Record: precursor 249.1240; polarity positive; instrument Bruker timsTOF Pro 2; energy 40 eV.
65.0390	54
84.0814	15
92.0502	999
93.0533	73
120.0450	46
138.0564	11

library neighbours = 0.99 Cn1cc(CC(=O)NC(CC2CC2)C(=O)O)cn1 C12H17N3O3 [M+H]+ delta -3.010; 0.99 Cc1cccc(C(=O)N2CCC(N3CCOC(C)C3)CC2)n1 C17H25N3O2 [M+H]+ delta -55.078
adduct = [M+H]+
formula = C13H16N2O3
precursor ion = C13H17N2O3+
groups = carboxylic acid; amide; pyridine; piperidine
smiles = Cc1cccc(C(=O)N2CCCC(C(=O)O)C2)n1
